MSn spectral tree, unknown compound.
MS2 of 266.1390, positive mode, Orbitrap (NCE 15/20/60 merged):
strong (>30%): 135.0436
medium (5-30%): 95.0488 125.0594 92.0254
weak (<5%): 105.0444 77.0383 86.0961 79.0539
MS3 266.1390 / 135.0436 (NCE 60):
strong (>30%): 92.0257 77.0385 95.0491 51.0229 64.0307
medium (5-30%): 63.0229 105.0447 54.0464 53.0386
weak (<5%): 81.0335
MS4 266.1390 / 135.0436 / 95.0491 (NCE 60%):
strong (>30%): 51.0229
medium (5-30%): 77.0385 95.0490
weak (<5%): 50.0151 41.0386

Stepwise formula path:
C14H20NO4+, minus C6H13NO2 gives C8H7O2+, minus C2O gives C6H7O+
Question: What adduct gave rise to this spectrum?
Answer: [M+H]+
Question: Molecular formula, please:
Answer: C14H19NO4
Question: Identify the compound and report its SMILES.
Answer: COc1ccc(C(=O)NC(CC(C)C)C(=O)O)cc1
